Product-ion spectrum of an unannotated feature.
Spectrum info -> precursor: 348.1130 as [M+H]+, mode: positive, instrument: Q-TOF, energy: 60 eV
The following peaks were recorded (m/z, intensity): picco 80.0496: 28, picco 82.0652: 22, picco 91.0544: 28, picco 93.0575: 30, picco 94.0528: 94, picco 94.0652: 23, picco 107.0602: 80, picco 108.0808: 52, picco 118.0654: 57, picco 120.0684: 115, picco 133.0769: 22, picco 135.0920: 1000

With [M+H]+ as the ion type, we get M = 348.1130 - 1.0073 = 347.1057.
82 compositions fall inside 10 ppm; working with C15H17N5O3S (+1.5 ppm; RDBE 10).
Main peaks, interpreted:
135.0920 C8H11N2+, loss of C7H7N3O3S
120.0684 C7H8N2+, loss of C8H10N3O3S
118.0654 C8H8N+, loss of C7H10N4O3S
107.0602 C6H7N2+, loss of C9H11N3O3S
94.0528 C5H6N2+, loss of C10H12N3O3S
93.0575 C6H7N+, loss of C9H11N4O3S
Fragmentation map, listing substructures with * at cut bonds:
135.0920 *Cc1cn2c(n1)CCCC2
120.0684 *c1cn2c(n1)CCCC2
This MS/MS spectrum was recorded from O=c1[nH]c2ccc(S(=O)(=O)NCc3cn4c(n3)CCCC4)cc2[nH]1, which has the formula C15H17N5O3S.
